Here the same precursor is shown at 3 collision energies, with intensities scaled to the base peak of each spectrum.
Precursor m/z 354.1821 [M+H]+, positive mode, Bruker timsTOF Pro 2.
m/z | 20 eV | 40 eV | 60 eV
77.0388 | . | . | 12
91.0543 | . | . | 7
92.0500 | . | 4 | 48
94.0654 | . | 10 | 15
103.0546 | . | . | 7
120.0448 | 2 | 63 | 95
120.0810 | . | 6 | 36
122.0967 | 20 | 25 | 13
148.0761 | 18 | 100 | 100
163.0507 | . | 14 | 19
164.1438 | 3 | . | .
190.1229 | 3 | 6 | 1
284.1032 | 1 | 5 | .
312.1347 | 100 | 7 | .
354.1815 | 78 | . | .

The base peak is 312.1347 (C17H18N3O3+) when the collision energy is low and 148.0761 (C9H10NO+) when it is high.
{"formula": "C20H23N3O3", "smiles": "CCN(c1ccc(C(=O)Nc2ccc3c(c2)oc(=O)n3C)cc1)C(C)C"}
